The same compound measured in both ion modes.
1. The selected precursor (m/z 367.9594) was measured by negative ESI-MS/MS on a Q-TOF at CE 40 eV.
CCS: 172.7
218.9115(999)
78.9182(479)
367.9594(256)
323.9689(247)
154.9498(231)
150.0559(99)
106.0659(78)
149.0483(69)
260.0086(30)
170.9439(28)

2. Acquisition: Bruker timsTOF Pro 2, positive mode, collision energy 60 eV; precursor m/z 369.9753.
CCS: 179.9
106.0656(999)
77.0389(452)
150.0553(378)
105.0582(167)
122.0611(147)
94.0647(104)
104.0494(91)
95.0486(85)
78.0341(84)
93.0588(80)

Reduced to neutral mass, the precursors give 368.9667 from 367.9594 as [M-H]-; 368.9680 from 369.9753 as [M+H]+.
Predicted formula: C14H12BrNO4S
Major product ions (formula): from the [M+H]+ precursor, 150.0553 C8H8NO2+; 122.0611 C7H8NO+; 106.0656 C7H8N+; 105.0582 C7H7N+; 77.0389 C6H5+
State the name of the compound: 4-(3-bromobenzenesulfonamido)-3-methylbenzoic acid
What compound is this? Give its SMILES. Cc1cc(C(=O)O)ccc1NS(=O)(=O)c1cccc(Br)c1
